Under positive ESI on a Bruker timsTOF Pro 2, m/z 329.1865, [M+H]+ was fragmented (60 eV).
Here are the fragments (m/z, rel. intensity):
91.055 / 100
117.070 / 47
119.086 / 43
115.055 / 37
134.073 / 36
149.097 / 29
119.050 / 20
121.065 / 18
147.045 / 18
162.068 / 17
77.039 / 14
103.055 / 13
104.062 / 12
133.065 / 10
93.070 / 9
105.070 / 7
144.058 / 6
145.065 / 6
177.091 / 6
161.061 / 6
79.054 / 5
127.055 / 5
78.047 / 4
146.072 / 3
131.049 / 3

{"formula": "C19H24N2O3", "smiles": "C1CCc2onc(CNCc3cc(OC)cc4c3OC(C)C4)c2C1"}
